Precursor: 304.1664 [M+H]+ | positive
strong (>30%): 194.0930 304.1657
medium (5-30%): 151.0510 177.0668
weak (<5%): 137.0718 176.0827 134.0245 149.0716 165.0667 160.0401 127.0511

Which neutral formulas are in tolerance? C11H24F3N3OS (-0.3 ppm), C13H22FN3O4 (-1.0 ppm), C14H26NO4P (-2.7 ppm), C16H21N3O3 (+2.7 ppm), C12H25F3NO2P (+5.4 ppm); 20 CHNOPSFCl formulas within 10 ppm. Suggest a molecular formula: C16H21N3O3. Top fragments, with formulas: 194.0930 C9H12N3O2+, 177.0668 C9H9N2O2+, 151.0510 C7H7N2O2+, 137.0718 C7H9N2O+. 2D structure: CC1(CCC(=O)N2CC3CC2C3c2ocnc2C(N)=O)CC1. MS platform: Bruker timsTOF Pro 2. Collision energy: 20 eV.
